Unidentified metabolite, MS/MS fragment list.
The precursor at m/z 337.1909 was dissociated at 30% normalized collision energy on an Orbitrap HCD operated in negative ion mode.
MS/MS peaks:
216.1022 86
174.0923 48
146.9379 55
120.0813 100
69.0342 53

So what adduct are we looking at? [M-H]-. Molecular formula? C21H26N2O2. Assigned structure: Cc1cccc(NC(=O)CCCC(=O)Nc2cccc(C)c2C)c1C.
